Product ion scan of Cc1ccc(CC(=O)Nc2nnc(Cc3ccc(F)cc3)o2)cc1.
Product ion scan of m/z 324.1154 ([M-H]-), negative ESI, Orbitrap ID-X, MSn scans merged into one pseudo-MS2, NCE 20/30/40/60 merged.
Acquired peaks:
high, > 30 %: 173.0716
mid, 5–30 %: 40.0065 / 41.0143 / 68.0015 / 131.0501 / 177.0468 / 192.0576 / 324.1145
low, ≤ 5 %: 41.9983 / 135.0251 / 137.0408 / 188.0826
